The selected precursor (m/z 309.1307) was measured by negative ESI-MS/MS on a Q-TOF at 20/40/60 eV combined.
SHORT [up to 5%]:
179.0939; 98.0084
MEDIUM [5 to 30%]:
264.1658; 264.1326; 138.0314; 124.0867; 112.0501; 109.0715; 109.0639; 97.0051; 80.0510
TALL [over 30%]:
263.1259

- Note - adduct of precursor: [M+HCOO]-
- Anyone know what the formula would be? C11H16N6O2
- Assign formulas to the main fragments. 263.1259 C11H15N6O2-, 138.0314 C5H4N3O2-, 124.0867 C6H10N3-, 112.0501 C4H6N3O-, 80.0510 C5H6N-
- Losses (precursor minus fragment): CH2O2 (formic acid from the adduct) to 263.1259
- Groups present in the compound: urea; pyrazole
- SMILES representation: CCc1cc(NC(=O)NCc2nc(C)no2)n(C)n1
- Compound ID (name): 3-(3-ethyl-1-methyl-1H-pyrazol-5-yl)-1-[(3-methyl-1,2,4-oxadiazol-5-yl)methyl]urea
